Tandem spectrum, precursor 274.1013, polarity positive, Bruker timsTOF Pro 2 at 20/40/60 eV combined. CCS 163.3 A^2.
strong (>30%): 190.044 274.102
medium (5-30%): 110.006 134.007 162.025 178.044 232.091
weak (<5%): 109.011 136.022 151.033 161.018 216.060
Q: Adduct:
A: [M+H]+
Q: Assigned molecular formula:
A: C14H15N3OS
Q: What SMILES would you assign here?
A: OC12CC1CCN(c1cc(-c3cccs3)ncn1)C2
